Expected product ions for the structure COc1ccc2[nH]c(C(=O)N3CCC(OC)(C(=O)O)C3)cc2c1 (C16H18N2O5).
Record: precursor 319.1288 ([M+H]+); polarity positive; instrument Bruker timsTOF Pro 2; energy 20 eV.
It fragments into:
100.0763	9
144.0660	10
146.0818	4
172.0614	20
174.0558	100
319.1295	13
